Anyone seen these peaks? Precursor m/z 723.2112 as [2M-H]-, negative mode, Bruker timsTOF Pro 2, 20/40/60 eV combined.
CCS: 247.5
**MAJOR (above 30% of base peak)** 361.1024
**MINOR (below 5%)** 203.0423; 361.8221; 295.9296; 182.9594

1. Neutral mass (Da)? 362.1103
2. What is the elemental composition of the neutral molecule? C16H13F3N6O
